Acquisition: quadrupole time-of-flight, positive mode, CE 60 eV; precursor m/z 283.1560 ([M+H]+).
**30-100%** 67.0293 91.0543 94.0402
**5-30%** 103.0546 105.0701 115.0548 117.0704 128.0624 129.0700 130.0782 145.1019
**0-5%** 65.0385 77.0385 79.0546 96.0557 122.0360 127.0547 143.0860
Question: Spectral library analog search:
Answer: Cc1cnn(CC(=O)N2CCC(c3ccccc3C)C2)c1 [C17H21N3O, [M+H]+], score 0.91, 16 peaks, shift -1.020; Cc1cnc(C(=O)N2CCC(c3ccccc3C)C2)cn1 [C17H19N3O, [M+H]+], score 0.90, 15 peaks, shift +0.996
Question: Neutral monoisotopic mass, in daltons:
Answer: 282.1481
Question: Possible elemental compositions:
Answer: C13H27FOS2 (0.0 ppm), C16H18N4O (+2.3 ppm), C16H26S2 (+4.0 ppm), C8H22N6O3S (+4.7 ppm); 19 CHNOPSFCl formulas within 10 ppm
Question: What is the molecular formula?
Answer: C16H18N4O
Question: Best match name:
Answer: 3-amino-N-(2-methyl-1,2,3,4-tetrahydronaphthalen-2-yl)pyrazine-2-carboxamide
Question: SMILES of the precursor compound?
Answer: CC1(NC(=O)c2nccnc2N)CCc2ccccc2C1
